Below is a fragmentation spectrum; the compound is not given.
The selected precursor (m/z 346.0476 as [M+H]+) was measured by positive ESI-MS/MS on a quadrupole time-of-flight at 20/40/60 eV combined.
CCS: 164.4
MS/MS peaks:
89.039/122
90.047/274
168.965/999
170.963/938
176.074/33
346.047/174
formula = C14H20BrNO2S
smiles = CCCN(Cc1ccccc1Br)C1CCS(=O)(=O)C1
